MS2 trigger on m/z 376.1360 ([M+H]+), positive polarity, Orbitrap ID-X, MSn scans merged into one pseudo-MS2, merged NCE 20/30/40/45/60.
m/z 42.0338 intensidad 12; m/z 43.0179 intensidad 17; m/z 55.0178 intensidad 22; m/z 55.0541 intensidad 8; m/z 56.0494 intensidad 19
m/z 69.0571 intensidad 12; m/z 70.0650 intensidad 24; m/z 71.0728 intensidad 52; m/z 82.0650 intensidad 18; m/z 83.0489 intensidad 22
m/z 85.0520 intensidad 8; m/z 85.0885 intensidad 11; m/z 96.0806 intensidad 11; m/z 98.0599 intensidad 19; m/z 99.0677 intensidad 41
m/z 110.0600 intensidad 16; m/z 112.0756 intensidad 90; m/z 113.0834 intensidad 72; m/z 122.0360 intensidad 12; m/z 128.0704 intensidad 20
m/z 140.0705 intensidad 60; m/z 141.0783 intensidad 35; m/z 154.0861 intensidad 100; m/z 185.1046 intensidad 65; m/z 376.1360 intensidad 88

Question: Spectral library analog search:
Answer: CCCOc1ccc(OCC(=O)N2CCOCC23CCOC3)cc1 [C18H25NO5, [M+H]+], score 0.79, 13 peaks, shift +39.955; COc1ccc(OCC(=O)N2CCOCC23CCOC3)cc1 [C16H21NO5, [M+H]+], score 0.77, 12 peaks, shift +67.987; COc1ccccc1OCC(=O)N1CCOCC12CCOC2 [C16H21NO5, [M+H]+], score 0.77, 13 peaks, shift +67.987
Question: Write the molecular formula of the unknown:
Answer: C17H20F3NO5
Question: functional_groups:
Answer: amide; benzene ring; morpholine; trifluoromethyl
Question: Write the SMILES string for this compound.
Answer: O=C(COc1ccccc1OCC(F)(F)F)N1CCOCC12CCOC2
